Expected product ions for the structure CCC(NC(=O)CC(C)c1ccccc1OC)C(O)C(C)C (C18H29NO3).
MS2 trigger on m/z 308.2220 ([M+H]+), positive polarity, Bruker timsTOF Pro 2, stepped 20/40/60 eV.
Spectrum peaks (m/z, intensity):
72.0811 24 C4H10N+
77.0389 83 C6H5+
79.0544 102 C6H7+
91.0546 23 C7H7+
97.1015 26 C7H13+
103.0545 96 C8H7+
105.0702 312 C8H9+
114.1282 318 C7H16N+
120.0574 41 C8H8O+
121.0645 23 C8H9O+
132.1387 178 C7H18NO+
135.0809 999 C9H11O+
177.0915 50 C11H13O2+
190.0502 50
290.2120 143 C18H28NO2+
308.2226 94 C18H30NO3+
CCS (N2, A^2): 171.7
